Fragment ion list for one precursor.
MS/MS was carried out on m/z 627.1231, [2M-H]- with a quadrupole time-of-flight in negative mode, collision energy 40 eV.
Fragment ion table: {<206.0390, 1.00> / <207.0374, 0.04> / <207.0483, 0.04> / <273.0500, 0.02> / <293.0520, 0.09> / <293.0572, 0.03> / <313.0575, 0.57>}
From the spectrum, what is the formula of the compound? C12H12F2N4O2S
Which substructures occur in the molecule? methoxy, urea, benzene ring
Can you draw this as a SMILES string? COc1cccc(-c2nsc(NC(=O)NCC(F)F)n2)c1
